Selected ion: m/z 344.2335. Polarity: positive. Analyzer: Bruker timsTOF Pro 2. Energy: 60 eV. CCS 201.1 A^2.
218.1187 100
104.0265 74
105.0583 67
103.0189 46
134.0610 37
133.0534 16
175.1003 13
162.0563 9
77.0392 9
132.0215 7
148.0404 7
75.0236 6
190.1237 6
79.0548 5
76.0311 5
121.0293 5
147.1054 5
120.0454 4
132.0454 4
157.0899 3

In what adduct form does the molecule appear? [M+H]+. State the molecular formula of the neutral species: C20H29N3O2. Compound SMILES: C12CNCC1CCCN2C(=O)c1ccc(C(=O)NCC(C)(C)C)cc1.
